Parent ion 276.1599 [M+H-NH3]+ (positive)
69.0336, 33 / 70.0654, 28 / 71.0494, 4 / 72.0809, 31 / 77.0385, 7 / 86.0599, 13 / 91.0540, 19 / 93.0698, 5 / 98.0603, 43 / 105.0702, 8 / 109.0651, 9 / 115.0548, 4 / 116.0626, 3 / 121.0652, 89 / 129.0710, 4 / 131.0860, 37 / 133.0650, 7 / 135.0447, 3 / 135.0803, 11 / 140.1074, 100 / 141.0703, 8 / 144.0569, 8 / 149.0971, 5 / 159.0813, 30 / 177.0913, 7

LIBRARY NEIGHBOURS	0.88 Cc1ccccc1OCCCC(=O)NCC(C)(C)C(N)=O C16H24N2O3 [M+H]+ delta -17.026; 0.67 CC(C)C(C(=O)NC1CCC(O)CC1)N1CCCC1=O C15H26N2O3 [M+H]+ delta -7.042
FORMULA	C16H24N2O3
SMILES	NC(=O)C(C)(C)CNC(=O)CCCOc1ccc(C)cc1
INSTRUMENT	Bruker timsTOF Pro 2
COLLISION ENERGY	40 eV
CCS	166.8
